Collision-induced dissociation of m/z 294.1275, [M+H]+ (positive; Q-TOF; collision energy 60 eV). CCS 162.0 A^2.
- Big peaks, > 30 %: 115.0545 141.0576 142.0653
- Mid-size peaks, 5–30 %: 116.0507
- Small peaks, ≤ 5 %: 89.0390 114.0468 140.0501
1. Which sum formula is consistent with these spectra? C14H19N3O2S
2. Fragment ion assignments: 142.0653 C10H8N+, 141.0576 C10H7N+, 140.0501 C10H6N+
3. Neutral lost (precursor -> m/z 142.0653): C4H12N2O2S
4. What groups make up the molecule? secondary amine; sulfonamide; benzene ring; pyridine
5. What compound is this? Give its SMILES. CN(C)S(=O)(=O)CCNCc1cccc2cccnc12
